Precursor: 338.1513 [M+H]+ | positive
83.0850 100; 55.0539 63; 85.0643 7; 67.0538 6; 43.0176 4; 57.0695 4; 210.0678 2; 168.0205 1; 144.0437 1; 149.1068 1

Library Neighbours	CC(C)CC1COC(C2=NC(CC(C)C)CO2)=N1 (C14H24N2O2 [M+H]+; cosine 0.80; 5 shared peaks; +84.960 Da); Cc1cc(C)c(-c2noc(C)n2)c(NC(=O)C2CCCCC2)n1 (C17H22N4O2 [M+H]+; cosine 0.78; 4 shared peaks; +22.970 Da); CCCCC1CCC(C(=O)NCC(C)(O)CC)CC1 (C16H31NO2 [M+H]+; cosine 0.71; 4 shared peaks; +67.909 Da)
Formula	C18H24ClNO3
Fragments	85.0643 C5H9O+; 83.0850 C6H11+; 67.0538 C5H7+; 55.0539 C4H7+; 43.0176 C2H3O+
Smiles	O=C(Nc1cc(Cl)ccc1OCC1CCCO1)C1CCCCC1
Instrument	Orbitrap ID-X
Collision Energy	60% (normalized)
